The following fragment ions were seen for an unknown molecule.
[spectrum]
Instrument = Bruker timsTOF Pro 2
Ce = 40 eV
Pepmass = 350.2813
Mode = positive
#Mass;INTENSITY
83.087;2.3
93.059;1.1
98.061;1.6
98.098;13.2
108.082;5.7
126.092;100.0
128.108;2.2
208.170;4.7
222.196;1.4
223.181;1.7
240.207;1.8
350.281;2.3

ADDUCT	[M+H]+
NEUTRAL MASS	349.2729
PRECURSOR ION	C20H36N3O2+
FRAGMENTS	126.092 C7H12NO+; 108.082 C7H10N+; 98.098 C6H12N+
FORMULA	C20H35N3O2
SMILES	CN1CCC(C(=O)NC2CCCCC2NC(=O)C2CCCCC2)CC1
